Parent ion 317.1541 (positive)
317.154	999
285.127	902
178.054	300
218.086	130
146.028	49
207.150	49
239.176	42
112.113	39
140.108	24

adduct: [M+H]+
formula: C14H24N2O4S
neutral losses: CH4O (methanol) to 285.127
smiles: COC1CC(C(=O)N2CC3CCCC3C2)N(S(C)(=O)=O)C1
name: (2R,4S)-1-methanesulfonyl-4-methoxy-2-{octahydrocyclopenta[c]pyrrole-2-carbonyl}pyrrolidine
instrument: Bruker timsTOF Pro 2
collision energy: 20 eV
